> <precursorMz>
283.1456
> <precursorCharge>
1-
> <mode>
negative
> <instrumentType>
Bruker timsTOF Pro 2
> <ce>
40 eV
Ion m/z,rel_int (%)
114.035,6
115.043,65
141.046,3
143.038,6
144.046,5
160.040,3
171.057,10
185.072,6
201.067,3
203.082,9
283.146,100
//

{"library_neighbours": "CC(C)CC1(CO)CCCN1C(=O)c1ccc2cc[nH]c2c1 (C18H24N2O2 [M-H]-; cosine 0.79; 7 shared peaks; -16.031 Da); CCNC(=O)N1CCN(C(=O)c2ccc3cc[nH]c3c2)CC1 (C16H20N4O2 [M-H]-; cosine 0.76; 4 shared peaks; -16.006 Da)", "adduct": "[M-H]-", "formula": "C17H20N2O2", "fragments": "203.082 C11H11N2O2-, 185.072 C11H9N2O-, 171.057 C10H7N2O-, 115.043 C8H5N-, 114.035 C8H4N-", "smiles": "O=C(c1ccc2cc[nH]c2c1)N1CCOC2CCCCC21"}
